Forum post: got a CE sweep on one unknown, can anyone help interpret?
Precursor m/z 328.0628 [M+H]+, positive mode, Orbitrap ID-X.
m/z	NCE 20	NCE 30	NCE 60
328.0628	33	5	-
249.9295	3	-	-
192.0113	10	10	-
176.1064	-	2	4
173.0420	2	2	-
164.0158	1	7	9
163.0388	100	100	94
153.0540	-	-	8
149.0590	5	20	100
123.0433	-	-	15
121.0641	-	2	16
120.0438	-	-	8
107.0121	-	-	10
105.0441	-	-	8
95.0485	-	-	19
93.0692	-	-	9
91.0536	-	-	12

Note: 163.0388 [C9H7O3+] is the top peak at low CE, replaced by 149.0590 [C9H9O2+] once the energy is high.
{"fragments": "192.0113 C9H6NO2S+; 163.0388 C9H7O3+; 149.0590 C9H9O2+; 123.0433 C7H7O2+; 121.0641 C8H9O+; 95.0485 C6H7O+; 91.0536 C7H7+", "formula": "C17H13NO4S", "smiles": "O=C(CSc1nc2ccccc2o1)c1ccc2c(c1)OCCO2"}
